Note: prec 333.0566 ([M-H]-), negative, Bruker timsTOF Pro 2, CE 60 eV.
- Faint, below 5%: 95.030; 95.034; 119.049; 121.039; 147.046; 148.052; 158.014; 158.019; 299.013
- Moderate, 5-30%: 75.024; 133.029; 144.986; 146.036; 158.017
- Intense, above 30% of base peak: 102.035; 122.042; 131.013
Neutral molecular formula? C15H12ClFN4O2. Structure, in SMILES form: CN(C(=O)c1cnc2c(cnn2C)c1O)c1ccc(F)c(Cl)c1. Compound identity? N-(3-chloro-4-fluorophenyl)-4-hydroxy-N,1-dimethyl-1H-pyrazolo[3,4-b]pyridine-5-carboxamide.
